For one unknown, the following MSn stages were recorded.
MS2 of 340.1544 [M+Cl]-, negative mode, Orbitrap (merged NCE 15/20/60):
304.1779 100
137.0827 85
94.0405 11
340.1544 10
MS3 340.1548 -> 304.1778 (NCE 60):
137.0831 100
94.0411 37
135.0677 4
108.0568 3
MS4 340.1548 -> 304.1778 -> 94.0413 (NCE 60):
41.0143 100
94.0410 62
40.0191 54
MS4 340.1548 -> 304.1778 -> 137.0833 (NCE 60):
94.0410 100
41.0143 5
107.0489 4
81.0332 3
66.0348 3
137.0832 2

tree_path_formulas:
C15H23ClN5O2- -(ClH)-> C15H22N5O2- -(C11H18N2O2)-> C4H4N3-
C15H23ClN5O2- -(ClH)-> C15H22N5O2- -(C9H13NO2)-> C6H9N4-
1. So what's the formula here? C15H23N5O2
2. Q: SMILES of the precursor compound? CC(=O)NC1(C(=O)N2CCC(c3ncn[nH]3)C2)CCCCC1
